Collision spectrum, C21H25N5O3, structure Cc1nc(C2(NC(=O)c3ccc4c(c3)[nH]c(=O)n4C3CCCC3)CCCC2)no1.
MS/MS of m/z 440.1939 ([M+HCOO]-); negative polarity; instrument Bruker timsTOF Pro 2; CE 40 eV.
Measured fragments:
83.025 = 0.23, 148.088 = 0.02, 241.090 = 0.04, 242.088 = 0.05, 242.095 = 0.07, 242.102 = 0.07, 269.092 = 0.03, 310.156 = 1.00, 311.182 = 0.02, 394.191 = 0.08, 394.198 = 0.04
